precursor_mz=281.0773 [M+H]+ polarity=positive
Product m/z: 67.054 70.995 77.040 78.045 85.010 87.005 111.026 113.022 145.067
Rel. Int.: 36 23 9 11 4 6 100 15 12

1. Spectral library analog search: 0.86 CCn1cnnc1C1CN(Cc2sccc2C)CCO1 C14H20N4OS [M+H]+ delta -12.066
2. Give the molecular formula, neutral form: C13H16N2OS2
3. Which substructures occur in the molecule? urea, thiophene
4. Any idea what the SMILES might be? Cc1ccsc1CNC(=O)NCc1sccc1C
5. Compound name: 1,3-bis[(3-methylthiophen-2-yl)methyl]urea
6. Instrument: Bruker timsTOF Pro 2
7. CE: 60 eV
8. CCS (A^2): 236.7
